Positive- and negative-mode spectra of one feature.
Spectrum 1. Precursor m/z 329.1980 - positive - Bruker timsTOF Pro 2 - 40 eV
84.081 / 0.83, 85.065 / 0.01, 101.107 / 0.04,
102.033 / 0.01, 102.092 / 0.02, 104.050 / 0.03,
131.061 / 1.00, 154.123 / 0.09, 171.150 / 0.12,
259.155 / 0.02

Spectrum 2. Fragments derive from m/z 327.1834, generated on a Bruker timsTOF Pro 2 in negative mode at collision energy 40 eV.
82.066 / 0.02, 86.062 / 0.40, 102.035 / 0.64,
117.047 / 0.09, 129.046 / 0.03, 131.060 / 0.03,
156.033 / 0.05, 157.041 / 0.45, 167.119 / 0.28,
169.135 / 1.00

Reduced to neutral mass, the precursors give 328.1907 from 329.1980 as [M+H]+, 328.1907 from 327.1834 as [M-H]-.
Q: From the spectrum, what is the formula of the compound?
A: C18H24N4O2
Q: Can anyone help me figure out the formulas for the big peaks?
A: from the [M+H]+ precursor, 171.150 C9H19N2O+, 154.123 C9H16NO+, 131.061 C8H7N2+, 101.107 C5H13N2+, 84.081 C5H10N+
Q: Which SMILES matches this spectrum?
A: CC(C)C(=O)NC1CCCN(C(=O)CNc2ccc(C#N)cc2)C1
